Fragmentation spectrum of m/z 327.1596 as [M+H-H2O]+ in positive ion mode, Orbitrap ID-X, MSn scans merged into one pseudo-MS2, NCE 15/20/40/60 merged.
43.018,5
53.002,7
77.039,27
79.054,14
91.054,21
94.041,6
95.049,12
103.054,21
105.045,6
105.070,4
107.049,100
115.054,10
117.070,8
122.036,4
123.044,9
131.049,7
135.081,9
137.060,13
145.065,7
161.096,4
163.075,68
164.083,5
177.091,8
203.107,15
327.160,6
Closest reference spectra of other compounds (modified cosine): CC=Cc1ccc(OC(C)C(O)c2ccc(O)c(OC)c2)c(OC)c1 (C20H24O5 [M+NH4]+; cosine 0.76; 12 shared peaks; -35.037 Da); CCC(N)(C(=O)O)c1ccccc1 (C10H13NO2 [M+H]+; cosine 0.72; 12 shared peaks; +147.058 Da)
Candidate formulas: C20H24O5 (+1.5 ppm), C14H17FN10 (+2.1 ppm), C21H20N4O (-2.4 ppm), C13H22ClFN8 (-3.2 ppm), C15H25ClF4N2 (-3.9 ppm); 25 CHNOPSFCl formulas within 5 ppm
Formula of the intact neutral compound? C20H24O5
Ion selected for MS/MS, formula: C20H23O4+
Can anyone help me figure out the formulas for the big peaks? 203.107 C13H15O2+, 163.075 C10H11O2+, 137.060 C8H9O2+, 107.049 C7H7O+, 103.054 C8H7+, 91.054 C7H7+, 79.054 C6H7+, 77.039 C6H5+
Anyone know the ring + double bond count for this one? 9
